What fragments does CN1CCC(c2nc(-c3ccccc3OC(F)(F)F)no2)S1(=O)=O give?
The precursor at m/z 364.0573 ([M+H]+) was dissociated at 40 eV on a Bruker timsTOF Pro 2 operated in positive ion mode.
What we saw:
# over 30%
70.065 [C4H8N+]; 98.061; 117.045; 138.036; 183.037 [C8H5F2N2O+]
# 5 to 30%
68.050 [C4H6N+]; 90.034; 137.052; 162.023; 203.044 [C8H6F3N2O+]; 237.047 [C11H7F2N2O2+]
# up to 5%
69.033; 80.049
